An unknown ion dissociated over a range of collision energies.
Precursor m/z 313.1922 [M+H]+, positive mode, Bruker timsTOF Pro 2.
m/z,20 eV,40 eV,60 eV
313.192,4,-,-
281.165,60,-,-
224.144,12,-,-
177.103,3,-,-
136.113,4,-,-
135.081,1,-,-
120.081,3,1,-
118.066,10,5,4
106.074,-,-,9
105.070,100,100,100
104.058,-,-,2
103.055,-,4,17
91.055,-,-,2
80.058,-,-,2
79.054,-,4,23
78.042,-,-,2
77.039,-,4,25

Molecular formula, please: C19H24N2O2
Elucidated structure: COCc1ccccc1CNC(=O)N(C)Cc1ccccc1C
